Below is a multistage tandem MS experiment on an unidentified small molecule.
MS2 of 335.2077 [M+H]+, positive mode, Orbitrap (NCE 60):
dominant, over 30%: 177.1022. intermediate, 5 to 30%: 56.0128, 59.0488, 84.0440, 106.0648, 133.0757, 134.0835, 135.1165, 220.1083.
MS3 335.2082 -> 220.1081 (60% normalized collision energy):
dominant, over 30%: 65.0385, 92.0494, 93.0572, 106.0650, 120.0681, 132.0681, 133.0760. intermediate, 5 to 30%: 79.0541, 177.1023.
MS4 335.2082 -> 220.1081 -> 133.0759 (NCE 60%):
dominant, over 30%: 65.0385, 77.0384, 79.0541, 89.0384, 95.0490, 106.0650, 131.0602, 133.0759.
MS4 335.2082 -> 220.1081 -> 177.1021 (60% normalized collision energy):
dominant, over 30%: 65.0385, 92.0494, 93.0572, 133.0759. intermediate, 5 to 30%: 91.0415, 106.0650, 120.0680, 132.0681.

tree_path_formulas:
C17H27N4O3+ -(C6H13NO)-> C11H14N3O2+ -(C3H5NO2)-> C8H9N2+
C17H27N4O3+ -(C6H13NO)-> C11H14N3O2+ -(CHNO)-> C10H13N2O+
Formula	C17H26N4O3
Smiles	C(=O)(NCc1cccc(N2CCOCC2)n1)N1CC(C)OCC1C
